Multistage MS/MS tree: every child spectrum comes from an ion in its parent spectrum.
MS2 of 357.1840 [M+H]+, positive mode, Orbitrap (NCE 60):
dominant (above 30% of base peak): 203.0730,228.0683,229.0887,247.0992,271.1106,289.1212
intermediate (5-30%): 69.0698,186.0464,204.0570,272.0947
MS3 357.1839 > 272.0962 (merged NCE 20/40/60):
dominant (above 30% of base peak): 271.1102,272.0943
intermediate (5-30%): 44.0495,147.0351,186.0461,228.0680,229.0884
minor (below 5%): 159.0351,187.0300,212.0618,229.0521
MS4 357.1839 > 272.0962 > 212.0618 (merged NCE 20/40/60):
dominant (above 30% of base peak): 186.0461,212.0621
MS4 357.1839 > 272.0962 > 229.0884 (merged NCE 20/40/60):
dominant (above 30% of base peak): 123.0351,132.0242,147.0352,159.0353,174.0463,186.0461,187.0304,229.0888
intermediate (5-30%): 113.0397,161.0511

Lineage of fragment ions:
C18H22FN6O+ -(C5H11N)-> C13H11FN5O+ -(CH4N2O)-> C12H7FN3+
C18H22FN6O+ -(C5H11N)-> C13H11FN5O+ -(CHNO)-> C12H10FN4+
What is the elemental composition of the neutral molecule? C18H21FN6O. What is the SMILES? OCCNc1nc(NC2CCCC2)nc2c1cnn2-c1ccc(F)cc1.
